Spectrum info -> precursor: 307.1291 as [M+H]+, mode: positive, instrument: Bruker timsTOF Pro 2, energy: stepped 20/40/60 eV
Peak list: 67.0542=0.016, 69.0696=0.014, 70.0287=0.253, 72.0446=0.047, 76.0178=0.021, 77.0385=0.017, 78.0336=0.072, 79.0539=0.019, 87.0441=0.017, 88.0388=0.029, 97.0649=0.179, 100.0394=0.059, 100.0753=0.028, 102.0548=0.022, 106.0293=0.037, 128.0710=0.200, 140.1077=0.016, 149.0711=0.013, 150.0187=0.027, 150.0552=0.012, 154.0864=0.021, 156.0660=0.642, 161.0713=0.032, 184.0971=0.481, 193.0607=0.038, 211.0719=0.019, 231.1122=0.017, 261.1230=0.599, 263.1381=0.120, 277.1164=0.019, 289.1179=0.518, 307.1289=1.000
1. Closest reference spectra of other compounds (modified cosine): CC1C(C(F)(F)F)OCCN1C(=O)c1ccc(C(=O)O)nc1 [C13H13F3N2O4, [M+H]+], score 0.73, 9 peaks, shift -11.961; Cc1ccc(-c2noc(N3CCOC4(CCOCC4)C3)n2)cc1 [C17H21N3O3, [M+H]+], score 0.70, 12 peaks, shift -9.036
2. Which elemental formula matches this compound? C15H18N2O5
3. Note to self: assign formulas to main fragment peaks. 289.1179 C15H17N2O4+; 261.1230 C14H17N2O3+; 184.0971 C9H14NO3+; 156.0660 C7H10NO3+; 70.0287 C3H4NO+
4. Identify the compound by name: 5-{1,9-dioxa-4-azaspiro[5.5]undecane-4-carbonyl}pyridine-2-carboxylic acid
5. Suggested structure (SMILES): O=C(O)c1ccc(C(=O)N2CCOC3(CCOCC3)C2)cn1
